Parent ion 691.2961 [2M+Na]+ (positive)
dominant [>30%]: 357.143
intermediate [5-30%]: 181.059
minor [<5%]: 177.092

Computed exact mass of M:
334.1529
State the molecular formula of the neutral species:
C17H22N2O5
Identify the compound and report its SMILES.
CC(C)(NC(=O)CCN1CCOC1=O)c1ccc2c(c1)OCCO2
Instrument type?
Bruker timsTOF Pro 2
Collision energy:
stepped 20/40/60 eV
CCS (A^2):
244.5
